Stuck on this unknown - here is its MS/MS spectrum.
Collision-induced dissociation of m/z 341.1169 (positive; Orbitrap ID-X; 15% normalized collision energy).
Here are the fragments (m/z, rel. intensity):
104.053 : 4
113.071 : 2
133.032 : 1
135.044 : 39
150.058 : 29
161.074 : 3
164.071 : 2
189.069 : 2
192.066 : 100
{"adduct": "[M+H]+", "formula": "C15H20N2O5S", "smiles": "c1(OC)ccc(C(=O)NCC(=O)NC(CCSC)C(=O)O)cc1"}
